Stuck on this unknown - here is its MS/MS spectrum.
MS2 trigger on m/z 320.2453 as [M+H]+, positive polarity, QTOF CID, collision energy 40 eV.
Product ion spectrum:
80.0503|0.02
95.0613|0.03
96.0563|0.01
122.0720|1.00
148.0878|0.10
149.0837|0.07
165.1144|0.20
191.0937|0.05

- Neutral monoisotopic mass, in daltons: 319.2372
- Write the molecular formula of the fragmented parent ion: C17H30N5O+
- Write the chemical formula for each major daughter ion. 191.0937 C9H11N4O+, 165.1144 C8H13N4+, 149.0837 C7H9N4+, 148.0878 C8H10N3+, 122.0720 C6H8N3+
- Any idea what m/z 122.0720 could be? C6H8N3+
- What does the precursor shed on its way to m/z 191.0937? C8H19N
- Molecular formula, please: C17H29N5O
- Rings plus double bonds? 6
- Substructure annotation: aniline nitrogen; urea; piperazine; pyrimidine
- In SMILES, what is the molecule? CC(C)C(CNC(=O)N1CCN(c2ncccn2)CC1)C(C)C
